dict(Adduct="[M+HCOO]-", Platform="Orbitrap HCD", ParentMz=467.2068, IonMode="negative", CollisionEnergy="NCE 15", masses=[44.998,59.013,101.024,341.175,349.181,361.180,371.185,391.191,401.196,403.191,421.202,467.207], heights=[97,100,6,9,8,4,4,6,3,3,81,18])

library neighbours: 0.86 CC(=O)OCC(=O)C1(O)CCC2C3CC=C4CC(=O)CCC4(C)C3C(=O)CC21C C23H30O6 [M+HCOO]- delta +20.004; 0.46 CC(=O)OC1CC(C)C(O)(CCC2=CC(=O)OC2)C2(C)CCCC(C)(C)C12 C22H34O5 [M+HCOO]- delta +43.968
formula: C23H31FO6
fragments: 421.202 C23H30FO6-, 391.191 C22H28FO5-, 371.185 C22H27O5-, 349.181 C23H25O3-, 341.175 C21H25O4-, 101.024 C4H5O3-, 59.013 C2H3O2-, 44.998 CHO2-
neutral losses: CH2O2 (formic acid from the adduct) to 421.202
diagnostic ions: 59.013 = acetate or sugar cross-ring ion
groups: ester, ketone, alcohol, steroid-type tetracycle
name: Fludrocortisone acetate
smiles: C12(F)C(O)CC3(C)C(CCC3(O)C(=O)COC(C)=O)C1CCC1=CC(=O)CCC12C
